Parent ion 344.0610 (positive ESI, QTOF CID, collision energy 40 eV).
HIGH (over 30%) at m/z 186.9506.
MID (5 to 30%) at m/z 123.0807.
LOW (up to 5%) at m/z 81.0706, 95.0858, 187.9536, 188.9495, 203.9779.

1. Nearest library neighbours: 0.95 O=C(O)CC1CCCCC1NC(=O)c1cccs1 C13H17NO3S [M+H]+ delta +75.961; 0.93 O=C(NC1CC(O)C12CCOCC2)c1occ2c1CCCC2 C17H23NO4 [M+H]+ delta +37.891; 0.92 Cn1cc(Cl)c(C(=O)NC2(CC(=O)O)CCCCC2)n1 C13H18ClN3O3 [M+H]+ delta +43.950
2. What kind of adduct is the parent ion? [M+H]+
3. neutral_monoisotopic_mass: 343.0532
4. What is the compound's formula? C13H18BrN3O3
5. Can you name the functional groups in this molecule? carboxylic acid, amide, pyrazole, aryl bromide
6. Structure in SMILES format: Cn1cc(Br)c(C(=O)NC2(CC(=O)O)CCCCC2)n1
7. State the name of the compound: 2-[1-(4-bromo-1-methyl-1H-pyrazole-3-amido)cyclohexyl]acetic acid
